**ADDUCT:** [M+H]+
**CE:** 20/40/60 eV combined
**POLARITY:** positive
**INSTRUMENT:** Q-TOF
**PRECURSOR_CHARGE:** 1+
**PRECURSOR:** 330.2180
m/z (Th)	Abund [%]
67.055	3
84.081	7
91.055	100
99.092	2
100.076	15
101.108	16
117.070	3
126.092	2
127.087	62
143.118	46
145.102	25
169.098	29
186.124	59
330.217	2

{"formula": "C19H27N3O2", "smiles": "C1CN(C(C)=O)CCCN1C(=O)NC(CCC=C)c1ccccc1"}
